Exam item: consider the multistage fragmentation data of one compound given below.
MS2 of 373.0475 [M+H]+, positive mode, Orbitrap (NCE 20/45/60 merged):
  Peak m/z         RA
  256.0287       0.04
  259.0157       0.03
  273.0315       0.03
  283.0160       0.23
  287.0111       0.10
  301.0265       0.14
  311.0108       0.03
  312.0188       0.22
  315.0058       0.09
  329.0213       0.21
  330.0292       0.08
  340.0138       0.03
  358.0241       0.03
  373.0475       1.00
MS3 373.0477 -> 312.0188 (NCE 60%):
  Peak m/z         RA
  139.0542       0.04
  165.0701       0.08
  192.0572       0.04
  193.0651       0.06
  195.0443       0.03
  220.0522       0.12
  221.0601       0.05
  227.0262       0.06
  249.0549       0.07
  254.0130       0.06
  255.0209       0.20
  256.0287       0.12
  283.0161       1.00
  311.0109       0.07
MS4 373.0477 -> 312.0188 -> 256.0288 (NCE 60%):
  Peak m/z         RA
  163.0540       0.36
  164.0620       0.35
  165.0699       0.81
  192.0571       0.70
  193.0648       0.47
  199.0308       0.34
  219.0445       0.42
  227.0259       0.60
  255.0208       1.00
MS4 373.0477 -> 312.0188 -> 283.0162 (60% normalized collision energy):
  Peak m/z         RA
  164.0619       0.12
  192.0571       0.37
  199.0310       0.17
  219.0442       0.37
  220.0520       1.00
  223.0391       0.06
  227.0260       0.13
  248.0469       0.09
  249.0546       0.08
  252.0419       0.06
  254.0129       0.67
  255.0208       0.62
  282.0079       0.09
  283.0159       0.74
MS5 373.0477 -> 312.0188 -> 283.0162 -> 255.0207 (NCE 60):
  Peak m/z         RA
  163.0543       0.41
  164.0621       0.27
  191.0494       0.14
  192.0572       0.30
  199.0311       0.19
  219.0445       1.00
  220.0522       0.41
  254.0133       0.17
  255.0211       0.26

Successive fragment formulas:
C19H14ClO6+ -(C2H5O2)-> C17H9ClO4+ -(C2O2)-> C15H9ClO2+
C19H14ClO6+ -(C2H5O2)-> C17H9ClO4+ -(CHO)-> C16H8ClO3+ -(CO)-> C15H8ClO2+
1. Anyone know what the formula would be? C19H13ClO6
2. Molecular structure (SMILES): COc1c(Cl)ccc2oc3cc4c(c(OC)c3c(=O)c12)C1C=COC1O4
3. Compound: Austocystin A
4. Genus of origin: Aspergillus
